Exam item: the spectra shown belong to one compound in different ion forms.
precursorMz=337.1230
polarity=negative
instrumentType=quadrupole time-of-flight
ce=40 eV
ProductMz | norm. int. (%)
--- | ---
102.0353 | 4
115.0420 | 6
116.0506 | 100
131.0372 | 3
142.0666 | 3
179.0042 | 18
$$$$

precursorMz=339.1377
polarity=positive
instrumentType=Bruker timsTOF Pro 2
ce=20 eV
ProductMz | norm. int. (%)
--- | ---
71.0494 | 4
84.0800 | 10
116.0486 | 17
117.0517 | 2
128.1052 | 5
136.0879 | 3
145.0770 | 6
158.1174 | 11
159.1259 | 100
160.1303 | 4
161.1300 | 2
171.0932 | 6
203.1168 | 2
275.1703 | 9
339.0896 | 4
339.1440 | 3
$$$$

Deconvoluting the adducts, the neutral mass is 338.1303 from 337.1230 as [M-H]-, 338.1304 from 339.1377 as [M+H]+.
formula	C16H22N2O4S
fragments	from the [M+H]+ precursor, 159.1259 C8H17NO2+, 158.1174 C8H16NO2+, 128.1052 C7H14NO+, 116.0486 C8H6N+, 84.0800 C5H10N+
name	3-({[6-(methoxymethyl)-2,2-dimethylmorpholin-4-yl]sulfonyl}methyl)benzonitrile
smiles	COCC1CN(S(=O)(=O)Cc2cccc(C#N)c2)CC(C)(C)O1
